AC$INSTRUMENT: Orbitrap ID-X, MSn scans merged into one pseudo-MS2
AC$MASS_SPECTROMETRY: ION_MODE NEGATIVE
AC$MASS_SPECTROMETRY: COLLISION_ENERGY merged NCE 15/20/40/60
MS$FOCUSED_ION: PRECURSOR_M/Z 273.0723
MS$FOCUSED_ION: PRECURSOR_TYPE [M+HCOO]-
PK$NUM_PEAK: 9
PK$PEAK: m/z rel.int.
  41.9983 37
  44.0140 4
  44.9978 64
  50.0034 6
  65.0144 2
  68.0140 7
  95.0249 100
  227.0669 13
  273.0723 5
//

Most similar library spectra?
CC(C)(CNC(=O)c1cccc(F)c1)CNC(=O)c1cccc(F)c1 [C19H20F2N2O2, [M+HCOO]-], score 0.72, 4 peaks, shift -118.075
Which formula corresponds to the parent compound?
C9H12N2O5
Class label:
Pyrimidine nucleosides
Functional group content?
alcohol, pyrimidine
Can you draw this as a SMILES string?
O=c1ncccn1C1OC(CO)C(O)C1O
Title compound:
Zebularine
